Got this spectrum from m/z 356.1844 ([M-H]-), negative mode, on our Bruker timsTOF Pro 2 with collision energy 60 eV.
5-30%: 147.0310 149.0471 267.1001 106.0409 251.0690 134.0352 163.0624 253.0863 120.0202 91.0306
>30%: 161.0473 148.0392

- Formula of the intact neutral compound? C17H23N7O2
- Structure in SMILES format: CCN1CCOC(CNc2ncnc3onc(C)c23)C1c1cnn(C)c1
